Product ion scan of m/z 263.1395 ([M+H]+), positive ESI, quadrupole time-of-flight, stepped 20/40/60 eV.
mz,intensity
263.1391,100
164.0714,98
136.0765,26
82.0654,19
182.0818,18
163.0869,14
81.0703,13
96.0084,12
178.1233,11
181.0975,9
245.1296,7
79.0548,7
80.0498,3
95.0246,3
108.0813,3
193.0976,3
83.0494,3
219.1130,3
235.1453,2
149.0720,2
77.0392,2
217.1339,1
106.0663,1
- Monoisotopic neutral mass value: 262.1317
- Formula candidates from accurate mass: C14H18N2O3 (+1.8 ppm), C12H20F2N2S (+2.7 ppm), C9H19ClN6O (+5.1 ppm), C13H23ClO3 (-5.1 ppm); 13 CHNOPSFCl formulas within 10 ppm
- What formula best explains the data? C14H18N2O3
- Interpreted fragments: 245.1296 C14H17N2O2+; 181.0975 C9H13N2O2+; 164.0714 C9H10NO2+; 163.0869 C9H11N2O+; 136.0765 C8H10NO+; 96.0084 C4H2NO2+; 82.0654 C5H8N+; 80.0498 C5H6N+
- What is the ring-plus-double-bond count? 7
- Suggested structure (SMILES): O=C(c1coc(C2CCCC2)n1)N1C2COCC1C2
